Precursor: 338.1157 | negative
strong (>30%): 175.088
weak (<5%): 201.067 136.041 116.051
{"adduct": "[M-H]-", "candidate_formulas": "C15H24ClF2NOS (-1.6 ppm), C9H19FN7O4P (+2.8 ppm), C18H17N3O4 (+3.2 ppm); 29 CHNOPSFCl formulas within 5 ppm", "formula": "C18H17N3O4", "smiles": "c1cc(NC(=O)N2c3ccccc3CC2C(=O)NC)cc2c1OCO2", "instrument": "Orbitrap ID-X", "collision_energy": "20% (normalized)"}
